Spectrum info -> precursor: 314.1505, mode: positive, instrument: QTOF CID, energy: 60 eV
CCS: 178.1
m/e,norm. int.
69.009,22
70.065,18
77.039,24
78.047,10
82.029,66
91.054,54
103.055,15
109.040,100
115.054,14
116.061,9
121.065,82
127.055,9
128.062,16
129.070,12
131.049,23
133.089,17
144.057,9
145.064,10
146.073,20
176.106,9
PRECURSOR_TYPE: [M+H]+
Neutral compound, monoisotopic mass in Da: 313.1426
Can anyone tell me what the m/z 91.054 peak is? C7H7+
Neutral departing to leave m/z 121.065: C9H11N3O2
What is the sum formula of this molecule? C17H19N3O3
Equivalents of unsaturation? 10
Can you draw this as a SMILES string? COc1ccc(C2CCCN2C(=O)Cn2cccnc2=O)cc1
What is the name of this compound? 1-{2-[2-(4-methoxyphenyl)pyrrolidin-1-yl]-2-oxoethyl}-1,2-dihydropyrimidin-2-one
